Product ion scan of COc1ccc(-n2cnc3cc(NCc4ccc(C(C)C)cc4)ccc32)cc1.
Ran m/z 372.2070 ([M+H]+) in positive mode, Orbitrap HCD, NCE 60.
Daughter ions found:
(91.0541,2) <C7H7+>
(105.0698,14) <C8H9+>
(133.1012,14) <C10H13+>
(196.0873,6) <C12H10N3+>
(212.0949,6)
(224.0825,14) <C13H10N3O+>
(238.0983,3) <C14H12N3O+>
(239.1060,100) <C14H13N3O+>
